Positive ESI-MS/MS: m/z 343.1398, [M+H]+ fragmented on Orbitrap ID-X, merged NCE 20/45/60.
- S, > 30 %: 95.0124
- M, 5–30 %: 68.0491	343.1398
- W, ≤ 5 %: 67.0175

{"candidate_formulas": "C17H18N4O4 (-0.8 ppm), C19H25Cl2F (+2.3 ppm), C14H27FO4S2 (-2.8 ppm); 33 CHNOPSFCl formulas within 5 ppm", "formula": "C17H18N4O4", "groups": "amide, piperazine, furan, pyrimidine", "smiles": "O=C(c1ccoc1)N1CCN(C(=O)c2cc(=O)[nH]c(C3CC3)n2)CC1"}
